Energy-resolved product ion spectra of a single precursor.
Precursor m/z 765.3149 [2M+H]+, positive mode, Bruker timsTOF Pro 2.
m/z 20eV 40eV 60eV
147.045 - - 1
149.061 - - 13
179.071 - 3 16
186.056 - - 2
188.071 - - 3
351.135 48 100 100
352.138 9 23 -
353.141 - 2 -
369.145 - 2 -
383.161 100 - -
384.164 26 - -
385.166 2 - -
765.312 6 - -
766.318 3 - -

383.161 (C21H23N2O5+) is most intense at low collision energy but is overtaken by 351.135 (C20H19N2O4+) at high collision energy.
Formula	C21H22N2O5
Smiles	COC(=O)c1cc(CNC(=O)c2cccc(N3CCCC3=O)c2)ccc1OC
Name	methyl 2-methoxy-5-({[3-(2-oxopyrrolidin-1-yl)phenyl]formamido}methyl)benzoate
